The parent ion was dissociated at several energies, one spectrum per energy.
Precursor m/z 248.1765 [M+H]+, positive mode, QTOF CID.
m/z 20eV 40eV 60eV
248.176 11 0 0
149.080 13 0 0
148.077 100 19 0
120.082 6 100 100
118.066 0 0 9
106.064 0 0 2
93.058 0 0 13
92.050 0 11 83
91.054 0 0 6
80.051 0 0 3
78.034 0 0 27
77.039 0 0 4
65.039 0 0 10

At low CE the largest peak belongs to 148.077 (C9H10NO+); by high CE, 120.082 (C8H10N+) is largest.
- Major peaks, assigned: 148.077 C9H10NO+, 120.082 C8H10N+, 93.058 C6H7N+, 92.050 C6H6N+, 78.034 C5H4N+
- What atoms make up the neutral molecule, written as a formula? C14H21N3O
- SMILES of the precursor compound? CC1CN(C(=O)CCCc2ccccn2)CCN1
